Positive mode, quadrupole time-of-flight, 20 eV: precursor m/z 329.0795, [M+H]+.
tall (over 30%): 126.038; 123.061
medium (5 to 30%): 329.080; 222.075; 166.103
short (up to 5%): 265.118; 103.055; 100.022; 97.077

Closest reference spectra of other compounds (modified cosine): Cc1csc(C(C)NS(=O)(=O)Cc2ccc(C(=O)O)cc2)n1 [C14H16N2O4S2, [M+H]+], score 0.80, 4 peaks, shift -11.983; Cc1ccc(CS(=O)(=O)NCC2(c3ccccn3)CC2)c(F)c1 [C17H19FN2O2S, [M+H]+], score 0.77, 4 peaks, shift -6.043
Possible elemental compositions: C14H17FN2O2S2 (+2.1 ppm), C16H15F3O2S (-6.9 ppm), C10H14F6O5 (-7.1 ppm); 88 CHNOPSFCl formulas within 10 ppm
Which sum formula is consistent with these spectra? C14H17FN2O2S2
Structural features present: sulfonamide; benzene ring; thiazole; aryl fluoride
Structure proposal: Cc1ccc(CS(=O)(=O)NC(C)c2nc(C)cs2)c(F)c1
